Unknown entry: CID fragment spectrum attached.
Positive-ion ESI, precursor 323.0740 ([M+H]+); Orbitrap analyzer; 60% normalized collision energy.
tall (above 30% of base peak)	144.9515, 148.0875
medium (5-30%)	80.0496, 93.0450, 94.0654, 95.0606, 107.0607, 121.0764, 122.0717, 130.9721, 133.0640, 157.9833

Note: [M+H]+ assumed; M = 323.0740 - 1.0073 = 322.0667 Da.
With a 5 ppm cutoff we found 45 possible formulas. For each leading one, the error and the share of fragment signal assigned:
C11H16ClFN4O2S +0.2 ppm, 100%
C10H16FN4O3PS +0.8 ppm, 100%
C9H12F2N6O3S +2.4 ppm, 78%
C14H15ClN4OS +3.8 ppm, 100%
C13H15N4O2PS +4.3 ppm, 100%
Coverage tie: C14H15ClN4OS and C13H15N4O2PS. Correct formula C14H15ClN4OS, mass error +3.8 ppm, RDBE 9.
MS2 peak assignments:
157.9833 C6H5ClNS+, loss of C8H11N3O
148.0875 C8H10N3+, loss of C6H6ClNOS
144.9515 C5H2ClOS+, loss of C9H14N4
122.0717 C6H8N3+, loss of C8H8ClNOS
121.0764 C7H9N2+, loss of C7H7ClN2OS
93.0450 C5H5N2+, loss of C9H11ClN2OS
80.0496 C5H6N+, loss of C9H10ClN3OS
Result: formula C14H15ClN4OS, SMILES Cc1ccc(N2CC(N(C)C(=O)c3ccc(Cl)s3)C2)nn1
